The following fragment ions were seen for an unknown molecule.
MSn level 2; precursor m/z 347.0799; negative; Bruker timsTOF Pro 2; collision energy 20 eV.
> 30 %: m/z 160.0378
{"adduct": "[M-H]-", "fragments": "160.0378 C7H5F3N-", "formula": "C13H15F3N4O2S", "smiles": "Cc1c(S(=O)(=O)NCCc2ccc(C(F)(F)F)cn2)cnn1C"}
